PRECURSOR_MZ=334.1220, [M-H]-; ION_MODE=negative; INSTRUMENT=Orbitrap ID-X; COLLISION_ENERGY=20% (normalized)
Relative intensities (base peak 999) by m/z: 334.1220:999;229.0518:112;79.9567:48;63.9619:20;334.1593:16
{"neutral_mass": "335.1304", "formula": "C16H21N3O3S", "smiles": "Cc1cccc(CS(=O)(=O)Nc2cnn(C3CCOCC3)c2)c1"}
